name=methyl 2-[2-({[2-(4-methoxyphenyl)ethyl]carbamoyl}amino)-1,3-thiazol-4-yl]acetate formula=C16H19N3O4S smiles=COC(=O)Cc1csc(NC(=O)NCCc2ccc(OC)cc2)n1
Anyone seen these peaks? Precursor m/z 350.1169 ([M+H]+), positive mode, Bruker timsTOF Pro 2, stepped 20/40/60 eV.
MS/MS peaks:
[70.9953,0.02] [86.0062,0.02](C3H4NS+) [113.0177,1.00](C4H5N2S+) [135.0812,0.03](C9H11O+) [138.9968,0.04](C5H3N2OS+) [141.0124,0.06](C5H5N2OS+) [173.0390,0.72] [199.0182,0.04] [350.1177,0.17](C16H20N3O4S+)
